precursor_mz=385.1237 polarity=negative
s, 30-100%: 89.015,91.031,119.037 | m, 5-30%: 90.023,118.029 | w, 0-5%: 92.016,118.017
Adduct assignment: [M-H]-
Composition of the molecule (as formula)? C18H16F2N6O2
Elemental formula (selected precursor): C18H15F2N6O2-
Which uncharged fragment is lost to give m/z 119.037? C13H12F2N2O2
Compound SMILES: O=C(NC1CCCN(Cc2ccc(F)cc2F)C1=O)c1ccc2[nH]nnc2n1
Instrument: Bruker timsTOF Pro 2
Energy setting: 60 eV
CCS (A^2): 188.1
